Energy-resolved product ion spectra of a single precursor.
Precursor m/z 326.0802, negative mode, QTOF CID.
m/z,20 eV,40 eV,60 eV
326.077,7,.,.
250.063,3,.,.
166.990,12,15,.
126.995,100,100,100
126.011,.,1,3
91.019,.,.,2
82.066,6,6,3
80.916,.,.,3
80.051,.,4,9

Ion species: [M-H]-
Dominant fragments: 166.990 C8H4ClO2-, 126.995 C6H4ClO-
Provide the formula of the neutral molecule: C15H18ClNO5
Structure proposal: COCC1(C(=O)O)CCCN1C(=O)COc1ccc(Cl)cc1
